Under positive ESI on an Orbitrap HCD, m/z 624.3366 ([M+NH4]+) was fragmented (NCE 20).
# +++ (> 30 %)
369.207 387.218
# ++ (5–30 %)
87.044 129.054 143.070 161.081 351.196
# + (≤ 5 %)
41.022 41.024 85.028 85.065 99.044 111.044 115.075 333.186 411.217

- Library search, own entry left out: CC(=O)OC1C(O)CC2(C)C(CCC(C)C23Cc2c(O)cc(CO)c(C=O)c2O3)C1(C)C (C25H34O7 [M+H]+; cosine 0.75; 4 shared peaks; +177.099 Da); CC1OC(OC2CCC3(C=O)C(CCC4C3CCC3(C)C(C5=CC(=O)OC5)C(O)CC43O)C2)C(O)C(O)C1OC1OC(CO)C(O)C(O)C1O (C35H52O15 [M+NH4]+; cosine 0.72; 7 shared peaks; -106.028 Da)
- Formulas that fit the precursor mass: C36H44ClFN2O3 (+0.5 ppm), C32H45F2N2O5P (-1.1 ppm), C32H46O11 (-2.0 ppm), C30H47N4O5PS (+3.8 ppm); 230 CHNOPSFCl formulas within 5 ppm
- Which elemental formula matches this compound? C32H46O11
- Deduce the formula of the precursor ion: C32H50NO11+
- Annotated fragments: 387.218 C23H31O5+; 369.207 C23H29O4+; 351.196 C23H27O3+; 143.070 C7H11O3+; 129.054 C6H9O3+
- Structural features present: ester; lactone; alcohol; methoxy; steroid-type tetracycle
- Annotation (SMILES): COC1C(O)C(C)OC(OC2C=C3C(OC(C)=O)CC4(O)C(CCC5(C)C(C6=CC(=O)OC6)CCC54O)C3(C)CC2)C1O
